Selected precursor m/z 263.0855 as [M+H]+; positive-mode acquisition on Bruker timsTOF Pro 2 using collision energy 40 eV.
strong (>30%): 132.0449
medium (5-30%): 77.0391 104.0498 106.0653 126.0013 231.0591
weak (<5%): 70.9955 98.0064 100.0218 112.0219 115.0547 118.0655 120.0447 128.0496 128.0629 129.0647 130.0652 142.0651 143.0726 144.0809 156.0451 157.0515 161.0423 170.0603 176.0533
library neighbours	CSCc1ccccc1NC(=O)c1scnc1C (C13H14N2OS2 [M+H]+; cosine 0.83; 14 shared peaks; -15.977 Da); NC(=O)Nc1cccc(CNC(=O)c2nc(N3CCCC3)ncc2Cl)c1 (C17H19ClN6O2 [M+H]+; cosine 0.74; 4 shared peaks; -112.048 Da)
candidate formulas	C13H14N2O2S (+2.4 ppm), C10H12F6O (-3.9 ppm), C5H13ClF2N6O2 (+9.8 ppm); 33 CHNOPSFCl formulas within 10 ppm
formula	C13H14N2O2S
groups	amide; methoxy; benzene ring; thiazole
smiles	COCc1ccccc1NC(=O)c1scnc1C
